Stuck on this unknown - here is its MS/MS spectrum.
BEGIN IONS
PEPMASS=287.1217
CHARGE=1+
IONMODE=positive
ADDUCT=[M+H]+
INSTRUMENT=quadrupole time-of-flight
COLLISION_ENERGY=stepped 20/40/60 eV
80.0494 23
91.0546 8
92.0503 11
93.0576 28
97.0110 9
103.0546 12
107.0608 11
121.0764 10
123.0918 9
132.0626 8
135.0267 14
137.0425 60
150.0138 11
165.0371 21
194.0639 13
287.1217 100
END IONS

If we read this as [M+H]+, the neutral should be 287.1217 - 1.0073 = 286.1144 Da.
Only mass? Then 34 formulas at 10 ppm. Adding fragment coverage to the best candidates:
C16H18N2OS +1.5 ppm, 92%
C13H19FN2O2S -2.5 ppm, 92%
C14H23O2PS -4.2 ppm, 55%
C15H23ClOS -4.9 ppm, 55%
C9H15FN8S +6.9 ppm, 74%
Fragment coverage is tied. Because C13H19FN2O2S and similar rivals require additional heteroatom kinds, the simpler C16H18N2OS is chosen (+1.5 ppm; RDBE 9).
Which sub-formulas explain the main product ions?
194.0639 C10H12NOS+, loss of C6H7N
165.0371 C9H9OS+, loss of C7H10N2
150.0138 C8H6OS+, loss of C8H13N2
137.0425 C8H9S+, loss of C8H10N2O
135.0267 C8H7S+, loss of C8H12N2O
93.0576 C6H7N+, loss of C10H12NOS
80.0494 C5H6N+, loss of C11H13NOS
Proposed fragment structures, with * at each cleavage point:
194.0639 *N(C)C(=O)C1CC1c1ccc(C)s1
165.0371 *C(=O)C1CC1c1ccc(C)s1
150.0138 *C(=O)C1CC1c1ccc(*)s1
137.0425 *C1CC1c1ccc(C)s1
The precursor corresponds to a C16H18N2OS species with structure Cc1ccc(C2CC2C(=O)N(C)Cc2ccncc2)s1.
